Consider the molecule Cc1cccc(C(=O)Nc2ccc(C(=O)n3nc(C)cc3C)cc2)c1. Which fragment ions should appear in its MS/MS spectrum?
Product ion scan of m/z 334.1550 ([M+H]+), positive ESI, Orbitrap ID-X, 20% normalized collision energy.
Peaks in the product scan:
abundant [30-100%]: 238.086 [C15H12NO2+]
less abundant [5-30%]: 119.049 [C8H7O+],121.028
